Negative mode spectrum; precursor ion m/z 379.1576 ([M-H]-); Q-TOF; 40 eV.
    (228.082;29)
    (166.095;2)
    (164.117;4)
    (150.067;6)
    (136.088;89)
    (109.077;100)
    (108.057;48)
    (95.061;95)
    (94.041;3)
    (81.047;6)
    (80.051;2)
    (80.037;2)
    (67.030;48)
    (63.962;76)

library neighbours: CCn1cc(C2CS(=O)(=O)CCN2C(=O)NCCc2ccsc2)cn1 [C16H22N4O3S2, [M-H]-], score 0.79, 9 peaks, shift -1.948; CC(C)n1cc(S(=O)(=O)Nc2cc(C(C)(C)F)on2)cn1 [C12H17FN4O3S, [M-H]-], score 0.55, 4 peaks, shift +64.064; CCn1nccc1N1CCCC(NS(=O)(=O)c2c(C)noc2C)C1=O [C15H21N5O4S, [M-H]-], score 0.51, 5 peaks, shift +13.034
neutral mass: 380.1631
formula: C16H24N6O3S
smiles: CCn1cc(C2CS(=O)(=O)CCN2C(=O)NCCCn2cccn2)cn1
